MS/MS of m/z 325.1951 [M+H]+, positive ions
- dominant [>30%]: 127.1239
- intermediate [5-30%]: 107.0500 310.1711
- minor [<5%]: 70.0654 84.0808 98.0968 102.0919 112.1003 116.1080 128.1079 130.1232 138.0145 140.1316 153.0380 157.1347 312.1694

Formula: C17H28N2O2S
Rdbe: 5
Smiles: COCCN1C(C)CN(Cc2ccc(S(C)=O)cc2)CC1C
Instrument: Bruker timsTOF Pro 2
Collision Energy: 40 eV
Ccs: 185.9
